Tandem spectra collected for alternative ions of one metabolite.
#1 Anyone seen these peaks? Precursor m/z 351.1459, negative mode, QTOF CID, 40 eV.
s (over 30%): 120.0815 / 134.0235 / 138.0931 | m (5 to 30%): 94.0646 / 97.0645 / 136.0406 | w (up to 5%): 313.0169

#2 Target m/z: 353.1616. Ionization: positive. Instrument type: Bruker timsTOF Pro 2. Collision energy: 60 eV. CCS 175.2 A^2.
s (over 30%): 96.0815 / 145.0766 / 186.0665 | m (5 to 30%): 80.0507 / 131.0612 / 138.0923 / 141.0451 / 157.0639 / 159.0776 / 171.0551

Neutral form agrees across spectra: 352.1532 from 351.1459 as [M-H]-, 352.1543 from 353.1616 as [M+H]+.
Anyone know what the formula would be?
C19H20N4O3
Assign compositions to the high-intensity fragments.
from the [M+H]+ precursor, 186.0665 C10H8N3O+; 145.0766 C9H9N2+; 138.0923 C8H12NO+; 96.0815 C6H10N+; 80.0507 C5H6N+
Structure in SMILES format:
CCC(C(=O)Nc1ccc(Oc2ncccn2)cc1)c1c(C)noc1C
